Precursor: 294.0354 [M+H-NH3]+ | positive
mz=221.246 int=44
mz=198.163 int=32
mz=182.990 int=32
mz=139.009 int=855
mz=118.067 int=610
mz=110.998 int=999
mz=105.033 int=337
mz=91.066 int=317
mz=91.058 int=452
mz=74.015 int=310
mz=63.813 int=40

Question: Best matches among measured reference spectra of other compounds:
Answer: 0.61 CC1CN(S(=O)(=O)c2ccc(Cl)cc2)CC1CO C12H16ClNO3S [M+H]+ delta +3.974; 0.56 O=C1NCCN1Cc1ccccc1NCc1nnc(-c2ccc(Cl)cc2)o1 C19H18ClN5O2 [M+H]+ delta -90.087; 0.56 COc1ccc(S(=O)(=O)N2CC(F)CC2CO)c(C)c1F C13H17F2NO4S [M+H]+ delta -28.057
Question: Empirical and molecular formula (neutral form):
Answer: C14H15ClN2O2S
Question: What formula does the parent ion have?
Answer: C14H13ClNO2S+
Question: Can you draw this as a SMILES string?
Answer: NC(CNS(=O)(=O)c1ccccc1Cl)c1ccccc1
Question: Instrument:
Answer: Bruker timsTOF Pro 2
Question: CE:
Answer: 40 eV
Question: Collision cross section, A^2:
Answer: 158.4
